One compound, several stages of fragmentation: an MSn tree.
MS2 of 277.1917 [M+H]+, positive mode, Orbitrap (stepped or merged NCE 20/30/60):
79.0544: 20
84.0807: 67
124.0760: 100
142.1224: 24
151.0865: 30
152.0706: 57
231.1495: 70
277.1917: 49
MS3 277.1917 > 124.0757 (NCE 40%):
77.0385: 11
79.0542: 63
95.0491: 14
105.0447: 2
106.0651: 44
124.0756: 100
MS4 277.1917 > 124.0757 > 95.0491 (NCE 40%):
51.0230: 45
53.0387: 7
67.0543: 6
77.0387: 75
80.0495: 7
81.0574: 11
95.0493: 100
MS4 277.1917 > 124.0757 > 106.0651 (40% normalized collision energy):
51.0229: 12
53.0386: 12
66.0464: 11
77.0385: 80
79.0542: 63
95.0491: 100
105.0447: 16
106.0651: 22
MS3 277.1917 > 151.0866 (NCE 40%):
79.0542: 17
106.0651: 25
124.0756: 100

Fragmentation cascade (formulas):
C16H25N2O2+ -(C9H15NO)-> C7H10NO+ -(CH3N)-> C6H7O+
C16H25N2O2+ -(C9H15NO)-> C7H10NO+ -(H2O)-> C7H8N+
C16H25N2O2+ -(C8H14O)-> C8H11N2O+
Molecular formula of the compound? C16H24N2O2. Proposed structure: CCOC1CCCCC1NC(=O)c1ncc(C)cc1C.
